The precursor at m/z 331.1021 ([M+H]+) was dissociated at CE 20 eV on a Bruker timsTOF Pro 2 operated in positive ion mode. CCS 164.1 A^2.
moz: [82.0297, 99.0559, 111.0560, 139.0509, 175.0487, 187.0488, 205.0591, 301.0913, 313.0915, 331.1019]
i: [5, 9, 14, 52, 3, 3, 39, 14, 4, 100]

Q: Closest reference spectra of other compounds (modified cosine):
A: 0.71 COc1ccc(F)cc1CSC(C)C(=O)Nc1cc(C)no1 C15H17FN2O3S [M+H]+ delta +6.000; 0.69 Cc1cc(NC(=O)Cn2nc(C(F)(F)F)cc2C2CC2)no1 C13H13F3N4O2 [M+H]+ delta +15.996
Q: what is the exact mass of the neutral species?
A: 330.0940
Q: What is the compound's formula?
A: C13H13F3N4O3
Q: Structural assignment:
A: c12c(C(F)(F)F)nn(CC(=O)N(C)c3ccon3)c1CCOC2
